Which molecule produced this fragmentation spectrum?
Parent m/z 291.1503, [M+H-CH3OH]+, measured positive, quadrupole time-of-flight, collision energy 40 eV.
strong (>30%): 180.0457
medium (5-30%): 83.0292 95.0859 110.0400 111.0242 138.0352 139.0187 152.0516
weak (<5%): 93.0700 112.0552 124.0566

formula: C17H23FN2O3
smiles: C(=O)(NC1CC(C)(OC)C1(C)C)c1cc(NC(C)=O)ccc1F
